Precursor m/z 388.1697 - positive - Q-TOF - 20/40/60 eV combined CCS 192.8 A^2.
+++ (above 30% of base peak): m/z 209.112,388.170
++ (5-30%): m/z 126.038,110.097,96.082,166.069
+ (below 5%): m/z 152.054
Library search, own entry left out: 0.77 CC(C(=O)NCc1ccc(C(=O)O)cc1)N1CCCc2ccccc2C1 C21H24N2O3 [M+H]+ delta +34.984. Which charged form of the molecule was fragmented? [M+H]+. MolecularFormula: C20H25N3O3S. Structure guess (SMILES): Cc1csc(C2CCCN(C(C)C(=O)NCc3ccc(C(=O)O)cc3)C2)n1. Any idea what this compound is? 4-({2-[3-(4-methyl-1,3-thiazol-2-yl)piperidin-1-yl]propanamido}methyl)benzoic acid.
